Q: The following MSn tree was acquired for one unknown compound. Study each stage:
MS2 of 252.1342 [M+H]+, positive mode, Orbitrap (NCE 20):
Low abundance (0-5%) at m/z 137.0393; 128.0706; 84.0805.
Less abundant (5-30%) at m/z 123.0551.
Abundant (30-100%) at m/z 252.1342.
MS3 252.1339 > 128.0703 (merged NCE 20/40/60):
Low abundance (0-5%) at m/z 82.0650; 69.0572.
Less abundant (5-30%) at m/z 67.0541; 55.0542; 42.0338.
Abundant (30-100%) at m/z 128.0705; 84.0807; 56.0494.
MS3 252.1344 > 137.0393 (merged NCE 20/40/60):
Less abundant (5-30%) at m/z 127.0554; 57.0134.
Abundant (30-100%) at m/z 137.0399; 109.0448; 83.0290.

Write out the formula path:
C12H18N3O3+ -(C6H8N2O)-> C6H10NO2+
{"formula": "C12H17N3O3", "smiles": "Cc1cc(C(=O)N2CCCCC2C(=O)O)n(C)n1"}
